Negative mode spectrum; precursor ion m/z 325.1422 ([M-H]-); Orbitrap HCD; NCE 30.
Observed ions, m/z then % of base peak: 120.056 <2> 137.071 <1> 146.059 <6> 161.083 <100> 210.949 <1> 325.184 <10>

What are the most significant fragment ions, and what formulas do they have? 161.083 C8H9N4-; 146.059 C7H6N4-. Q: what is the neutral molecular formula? C16H18N6O2. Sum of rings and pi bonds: 11. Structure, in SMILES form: COc1ncccc1CNC(=O)Nc1cnc2c(c1)c(C)nn2C.
